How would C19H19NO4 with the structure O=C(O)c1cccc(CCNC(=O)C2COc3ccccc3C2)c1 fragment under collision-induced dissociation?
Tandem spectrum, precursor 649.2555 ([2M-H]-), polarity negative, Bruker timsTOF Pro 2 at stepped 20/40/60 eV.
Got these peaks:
• 133.066 [14]
• 146.061 [2]
• 147.045 [3]
• 158.061 [4]
• 176.072 [9]
• 280.136 [11]
• 324.125 [100]
Ion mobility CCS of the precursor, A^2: 246.5
